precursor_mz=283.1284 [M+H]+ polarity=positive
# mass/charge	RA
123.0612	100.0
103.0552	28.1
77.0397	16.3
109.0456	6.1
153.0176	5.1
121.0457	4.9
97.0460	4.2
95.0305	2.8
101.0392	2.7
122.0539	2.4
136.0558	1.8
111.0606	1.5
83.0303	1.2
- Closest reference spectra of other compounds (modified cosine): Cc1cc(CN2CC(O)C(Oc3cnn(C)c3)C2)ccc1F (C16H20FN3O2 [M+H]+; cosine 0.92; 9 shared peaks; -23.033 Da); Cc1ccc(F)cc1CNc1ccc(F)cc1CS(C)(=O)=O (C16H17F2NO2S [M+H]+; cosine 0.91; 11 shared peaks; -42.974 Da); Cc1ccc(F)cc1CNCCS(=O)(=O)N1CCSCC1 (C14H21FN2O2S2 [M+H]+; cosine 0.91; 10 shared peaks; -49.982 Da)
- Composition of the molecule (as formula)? C14H19FN2OS
- Major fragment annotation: 153.0176 C8H6FS+; 123.0612 C8H8F+; 121.0457 C8H6F+; 109.0456 C7H6F+; 97.0460 C6H6F+
- List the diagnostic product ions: 109.0456 = fluorobenzyl
- Enter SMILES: CSCc1cc(F)ccc1CNC(=O)C1CCNC1
- Instrument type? Bruker timsTOF Pro 2
- CE: 60 eV
- CCS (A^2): 169.5
